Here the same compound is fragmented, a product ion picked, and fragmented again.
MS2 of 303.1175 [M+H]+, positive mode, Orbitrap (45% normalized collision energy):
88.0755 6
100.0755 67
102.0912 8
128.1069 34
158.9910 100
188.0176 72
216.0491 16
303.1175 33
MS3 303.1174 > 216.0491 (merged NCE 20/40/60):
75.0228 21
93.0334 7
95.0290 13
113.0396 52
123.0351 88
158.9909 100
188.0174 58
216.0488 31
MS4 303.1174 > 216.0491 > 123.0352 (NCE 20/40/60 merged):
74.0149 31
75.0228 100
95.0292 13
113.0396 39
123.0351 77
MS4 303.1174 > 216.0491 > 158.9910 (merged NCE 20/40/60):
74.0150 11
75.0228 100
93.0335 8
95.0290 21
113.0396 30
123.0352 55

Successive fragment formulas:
C13H20FN2O3S+ -(C4H9NO)-> C9H11FNO2S+ -(C6H2F)-> C3H9NO2S+
C13H20FN2O3S+ -(C4H9NO)-> C9H11FNO2S+ -(C3H7N)-> C6H4FO2S+
Question: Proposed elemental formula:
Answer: C13H19FN2O3S
Question: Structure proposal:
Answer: O=S(=O)(NCCCN1CCOCC1)c1ccccc1F
